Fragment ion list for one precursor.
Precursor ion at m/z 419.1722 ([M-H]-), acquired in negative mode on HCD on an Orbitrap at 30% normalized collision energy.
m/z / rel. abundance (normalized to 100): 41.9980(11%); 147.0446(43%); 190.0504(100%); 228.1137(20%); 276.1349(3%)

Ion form [M-H]-; neutral M computed as 419.1722 + 1.0073 = 420.1795.
5 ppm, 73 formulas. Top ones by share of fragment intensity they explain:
C13H22F2N10O4 +0.3 ppm, 100%
C23H24N4O4 -0.7 ppm, 100%
C15H28N6O6S +0.9 ppm, 100%
C18H25ClN8O2 +1.4 ppm, 100%
Rather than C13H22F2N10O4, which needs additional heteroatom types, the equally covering C23H24N4O4 is selected (-0.7 ppm, RDBE 14).
Fragment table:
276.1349 C14H18N3O3-, loss of C9H5NO
228.1137 C13H14N3O-, loss of C10H9NO3
190.0504 C10H8NO3-, loss of C13H15N3O
147.0446 C9H7O2-, loss of C14H16N4O2
41.9980 CNO-, loss of C22H23N3O3; cyanate
Taken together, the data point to O=C(O)C(Cc1ccccc1)NC(=O)N1CCN(C(=O)c2c[nH]c3ccccc23)CC1 (C23H24N4O4).
